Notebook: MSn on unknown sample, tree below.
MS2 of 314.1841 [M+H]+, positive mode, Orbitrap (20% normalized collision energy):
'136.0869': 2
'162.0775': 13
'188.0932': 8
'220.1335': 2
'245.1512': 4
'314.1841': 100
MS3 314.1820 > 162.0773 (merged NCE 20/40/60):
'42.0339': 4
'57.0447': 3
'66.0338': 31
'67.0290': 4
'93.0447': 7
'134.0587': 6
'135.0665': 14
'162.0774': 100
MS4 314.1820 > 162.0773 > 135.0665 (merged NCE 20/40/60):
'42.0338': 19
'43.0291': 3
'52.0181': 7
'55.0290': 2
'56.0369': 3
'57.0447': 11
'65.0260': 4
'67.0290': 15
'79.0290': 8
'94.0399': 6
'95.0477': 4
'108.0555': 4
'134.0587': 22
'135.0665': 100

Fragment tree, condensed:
C14H20N9+ -(C7H12N4)-> C7H8N5+ -(CHN)-> C6H7N4+
What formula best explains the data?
C14H19N9
Annotated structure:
Cc1nnc2ccc(N3CC(N(C)CCn4ccnn4)C3)nn12
